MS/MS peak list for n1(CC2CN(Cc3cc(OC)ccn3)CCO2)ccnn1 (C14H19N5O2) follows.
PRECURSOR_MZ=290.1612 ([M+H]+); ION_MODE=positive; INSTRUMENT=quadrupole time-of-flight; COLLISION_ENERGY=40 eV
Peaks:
92.0503 8
110.0607 13
122.0606 68
123.0683 100
136.0761 16
148.0743 12
150.0897 10
165.1027 13
CCS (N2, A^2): 161.3
